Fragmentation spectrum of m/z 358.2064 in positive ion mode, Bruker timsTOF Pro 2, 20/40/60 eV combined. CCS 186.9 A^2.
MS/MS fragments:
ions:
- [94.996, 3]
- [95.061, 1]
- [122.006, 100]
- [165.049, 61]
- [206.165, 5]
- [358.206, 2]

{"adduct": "[M+H]+", "precursor_ion": "C19H28N5S+", "fragments": "206.165 C12H20N3+; 165.049 C8H9N2S+; 122.006 C6H4NS+", "formula": "C19H27N5S", "rdbe": "9", "smiles": "C1CCN(CC)C(c2cnn(C)c2)C1CN(C)Cc1ccc(C#N)s1"}
